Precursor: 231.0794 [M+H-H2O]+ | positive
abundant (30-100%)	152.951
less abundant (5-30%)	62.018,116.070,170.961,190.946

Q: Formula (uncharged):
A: C9H16N2O4S
Q: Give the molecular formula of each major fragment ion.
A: 62.018 C2H6S+
Q: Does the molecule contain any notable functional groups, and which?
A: alcohol; thioether
Q: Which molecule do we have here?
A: 2-(Ethylamino)-5-(hydroxymethyl)-5,6,7,7a-tetrahydro-3aH-pyrano[3,2-d][1,3]thiazole-6,7-diol
Q: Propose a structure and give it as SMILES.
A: CCNC1=NC2C(OC(CO)C(O)C2O)S1
Q: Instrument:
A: Orbitrap ID-X
Q: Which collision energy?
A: NCE 15%
